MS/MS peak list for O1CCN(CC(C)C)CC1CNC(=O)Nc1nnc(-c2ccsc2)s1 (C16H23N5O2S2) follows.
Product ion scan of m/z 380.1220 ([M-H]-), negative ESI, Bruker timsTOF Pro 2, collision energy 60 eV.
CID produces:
(72.9860, 100); (181.9863, 55) = C6H4N3S2-; (181.9914, 14) = C5H2N4O2S-; (82.9937, 10); (149.0043, 3)
CCS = 208.7
